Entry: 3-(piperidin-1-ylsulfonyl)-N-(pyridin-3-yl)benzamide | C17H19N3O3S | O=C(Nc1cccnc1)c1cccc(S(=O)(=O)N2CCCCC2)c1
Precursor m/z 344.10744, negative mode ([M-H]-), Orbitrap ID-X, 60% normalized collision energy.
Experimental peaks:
148.04369:100[C5H10NO2S-] 63.96204:50[O2S-] 64.96986:45[HO2S-] 196.06443:39[C12H8N2O-] 119.02494:10[C6H3N2O-] 41.99811:10[CNO-] 195.05659:7[C12H7N2O-] 108.02149:6
